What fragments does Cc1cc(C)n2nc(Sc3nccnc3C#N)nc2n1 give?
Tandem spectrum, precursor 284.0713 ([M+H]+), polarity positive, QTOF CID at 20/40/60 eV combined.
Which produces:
strong (>30%): 284.072 [C12H10N7S+] 148.075 [C7H8N4+]
medium (5-30%): 107.061 121.064 225.089 243.058 120.056
weak (<5%): 134.072 106.053 93.033 67.030 105.045 80.051
CCS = 162.1
